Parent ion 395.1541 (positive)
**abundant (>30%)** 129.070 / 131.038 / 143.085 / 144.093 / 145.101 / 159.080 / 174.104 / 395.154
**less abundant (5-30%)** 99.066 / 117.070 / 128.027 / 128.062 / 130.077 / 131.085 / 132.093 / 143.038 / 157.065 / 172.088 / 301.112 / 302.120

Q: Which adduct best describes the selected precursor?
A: [M+H]+
Q: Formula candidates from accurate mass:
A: C21H22N4O2S (+1.2 ppm), C11H26ClF2N6O3P (+1.9 ppm), C15H29F3O4S2 (+2.3 ppm), C16H28ClF4O2P (+4.2 ppm), C20H26O6S (+4.6 ppm); 69 CHNOPSFCl formulas within 5 ppm
Q: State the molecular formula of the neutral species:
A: C21H22N4O2S
Q: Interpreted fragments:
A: 159.080 C11H11O+; 131.038 C3H7N4S+; 129.070 C10H9+
Q: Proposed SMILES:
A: Nn1c(COc2ccccc2)nnc1SCC(=O)c1ccc2c(c1)CCCC2
Q: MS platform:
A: Orbitrap ID-X
Q: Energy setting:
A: merged NCE 20/45/60
